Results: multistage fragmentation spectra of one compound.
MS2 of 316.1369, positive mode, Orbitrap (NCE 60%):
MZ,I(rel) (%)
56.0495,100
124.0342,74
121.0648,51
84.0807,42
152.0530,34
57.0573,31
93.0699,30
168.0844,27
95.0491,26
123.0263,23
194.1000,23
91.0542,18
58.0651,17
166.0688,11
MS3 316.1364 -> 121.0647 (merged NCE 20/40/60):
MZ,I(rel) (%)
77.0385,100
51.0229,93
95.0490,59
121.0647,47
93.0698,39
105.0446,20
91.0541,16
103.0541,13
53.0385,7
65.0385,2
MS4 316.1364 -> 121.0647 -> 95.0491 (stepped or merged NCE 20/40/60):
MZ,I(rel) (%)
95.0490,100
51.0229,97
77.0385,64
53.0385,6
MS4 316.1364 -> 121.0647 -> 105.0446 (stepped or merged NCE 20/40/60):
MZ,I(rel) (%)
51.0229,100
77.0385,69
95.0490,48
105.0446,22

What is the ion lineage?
C18H22NO2S+ -(C10H13NOS)-> C8H9O+ -(C2H2)-> C6H7O+
{"adduct": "[M+H]+", "formula": "C18H21NO2S", "smiles": "CC(Oc1ccccc1)C(=O)N1CCC(c2ccsc2)CC1"}
